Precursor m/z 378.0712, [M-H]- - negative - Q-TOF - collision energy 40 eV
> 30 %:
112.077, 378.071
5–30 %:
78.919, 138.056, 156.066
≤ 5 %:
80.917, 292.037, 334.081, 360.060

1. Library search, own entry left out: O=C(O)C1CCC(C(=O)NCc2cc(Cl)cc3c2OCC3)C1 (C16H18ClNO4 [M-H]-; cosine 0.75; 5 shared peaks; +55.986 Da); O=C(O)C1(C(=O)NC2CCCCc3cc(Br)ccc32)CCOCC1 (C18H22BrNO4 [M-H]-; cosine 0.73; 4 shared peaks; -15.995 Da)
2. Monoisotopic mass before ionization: 379.0783
3. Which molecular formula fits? C18H22BrNO3
4. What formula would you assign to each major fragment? 156.066 C7H10NO3-; 112.077 C6H10NO-; 78.919 Br-
5. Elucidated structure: C1C(C(=O)O)CCC1C(=O)NC1CCCCc2cc(Br)ccc21
